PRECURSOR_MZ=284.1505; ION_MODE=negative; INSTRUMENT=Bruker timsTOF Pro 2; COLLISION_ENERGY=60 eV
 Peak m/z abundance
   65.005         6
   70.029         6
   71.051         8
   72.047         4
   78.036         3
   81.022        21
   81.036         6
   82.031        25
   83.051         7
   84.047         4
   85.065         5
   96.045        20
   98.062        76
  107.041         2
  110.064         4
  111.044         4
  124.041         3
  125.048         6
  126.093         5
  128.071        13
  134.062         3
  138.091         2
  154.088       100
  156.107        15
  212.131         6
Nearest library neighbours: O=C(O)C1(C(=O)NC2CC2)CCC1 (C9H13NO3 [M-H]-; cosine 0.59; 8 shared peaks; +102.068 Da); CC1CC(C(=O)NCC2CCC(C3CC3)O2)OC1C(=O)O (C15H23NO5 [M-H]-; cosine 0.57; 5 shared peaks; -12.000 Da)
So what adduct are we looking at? [M-H]-
What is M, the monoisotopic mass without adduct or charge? 285.1576
Candidate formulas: C10H19F4N5 (+0.4 ppm), C14H23NO5 (+0.5 ppm), C15H27NS2 (-2.5 ppm), C12H22F3NO3 (+9.1 ppm), C10H19N7O3 (+10.0 ppm); 15 CHNOPSFCl formulas within 10 ppm
So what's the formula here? C14H23NO5
Tentative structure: CCOC1CC1C(=O)N(CCC(=O)O)C1CCOCC1
